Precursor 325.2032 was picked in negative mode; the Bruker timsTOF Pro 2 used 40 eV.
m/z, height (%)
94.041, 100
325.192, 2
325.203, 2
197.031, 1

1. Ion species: [M-H]-
2. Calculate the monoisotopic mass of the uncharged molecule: 326.2107
3. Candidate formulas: C19H26N4O (-0.6 ppm), C9H24F2N10O (+0.7 ppm), C18H30O5 (+3.5 ppm), C16H32F2O2S (+4.2 ppm), C17H31N2O2P (-5.6 ppm); 21 CHNOPSFCl formulas within 10 ppm
4. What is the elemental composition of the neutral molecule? C19H26N4O
5. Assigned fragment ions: 94.041 C4H4N3-
6. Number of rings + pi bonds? 9
7. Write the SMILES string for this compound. CC(C)c1ccc(C2(C(=O)NC(C)c3nc[nH]n3)CCCC2)cc1
